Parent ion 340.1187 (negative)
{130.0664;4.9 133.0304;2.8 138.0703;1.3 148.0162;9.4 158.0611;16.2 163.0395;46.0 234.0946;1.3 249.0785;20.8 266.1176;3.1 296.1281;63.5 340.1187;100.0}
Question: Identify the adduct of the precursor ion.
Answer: [M-H]-
Question: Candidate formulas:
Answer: C19H19NO5 (-1.0 ppm), C12H25ClN3O4P (-3.4 ppm), C9H21Cl2N9O (+4.0 ppm), C9H20FN7O4S (-6.4 ppm), C17H16FN5O2 (-8.3 ppm); 61 CHNOPSFCl formulas within 10 ppm
Question: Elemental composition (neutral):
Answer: C19H19NO5
Question: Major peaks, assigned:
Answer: 296.1281 C18H18NO3-, 163.0395 C9H7O3-, 158.0611 C10H8NO-
Question: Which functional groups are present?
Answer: carboxylic acid; amide; methoxy; benzene ring
Question: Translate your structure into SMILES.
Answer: COc1ccc(OC)c(C(=O)N2CCc3c(cccc3C(=O)O)C2)c1
Question: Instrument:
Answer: Bruker timsTOF Pro 2
Question: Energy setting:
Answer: 20 eV
Question: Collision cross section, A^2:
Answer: 207.3
